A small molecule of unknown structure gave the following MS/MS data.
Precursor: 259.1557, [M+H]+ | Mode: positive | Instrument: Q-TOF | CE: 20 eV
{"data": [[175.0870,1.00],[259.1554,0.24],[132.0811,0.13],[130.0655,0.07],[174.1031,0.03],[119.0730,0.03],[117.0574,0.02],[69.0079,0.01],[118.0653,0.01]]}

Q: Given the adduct [M+H]+, what is the neutral mass? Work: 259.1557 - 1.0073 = 258.1484 Da.
10 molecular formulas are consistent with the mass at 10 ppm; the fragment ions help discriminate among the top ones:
C14H18N4O +1.4 ppm, 99%
C11H19FN4O2 -3.0 ppm, 3%
C12H23N2O2P -5.0 ppm, 2%
C9H18F4N4 +6.4 ppm, 2%
C7H15FN10 +7.4 ppm, 22%
Formula C14H18N4O matches the most product ion signal (+1.4 ppm, 8 rings plus double bonds).
Annotated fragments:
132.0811 C9H10N+, loss of C5H9N3O
130.0655 C9H8N+, loss of C5H11N3O
Fragment-to-structure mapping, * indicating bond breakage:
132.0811 *CCCC(*)c1cccnc1
130.0655 *CCCC(*)c1cccnc1
Solution: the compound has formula C14H18N4O and SMILES CC(C)c1noc(N2CCCC2c2cccnc2)n1.
